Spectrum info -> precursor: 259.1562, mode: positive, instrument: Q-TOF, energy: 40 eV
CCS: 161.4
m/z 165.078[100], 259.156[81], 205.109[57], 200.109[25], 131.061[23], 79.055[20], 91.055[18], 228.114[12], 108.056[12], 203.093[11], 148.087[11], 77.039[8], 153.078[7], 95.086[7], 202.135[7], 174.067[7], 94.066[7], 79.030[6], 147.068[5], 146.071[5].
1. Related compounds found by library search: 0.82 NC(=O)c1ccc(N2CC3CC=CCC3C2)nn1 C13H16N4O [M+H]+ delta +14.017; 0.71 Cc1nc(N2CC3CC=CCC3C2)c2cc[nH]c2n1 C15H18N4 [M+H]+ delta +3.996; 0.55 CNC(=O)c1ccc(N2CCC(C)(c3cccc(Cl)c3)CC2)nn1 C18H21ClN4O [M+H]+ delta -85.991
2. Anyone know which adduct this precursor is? [M+H]+
3. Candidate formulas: C14H18N4O (+3.3 ppm), C14H26S2 (+5.2 ppm), C13H22O5 (+8.5 ppm), C11H22N4OS (-9.7 ppm); 11 CHNOPSFCl formulas within 10 ppm
4. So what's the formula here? C14H18N4O
5. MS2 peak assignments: 205.109 C10H13N4O+; 165.078 C7H9N4O+; 131.061 C8H7N2+
6. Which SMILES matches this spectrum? CNC(=O)c1ccc(N2CC3CC=CCC3C2)nn1
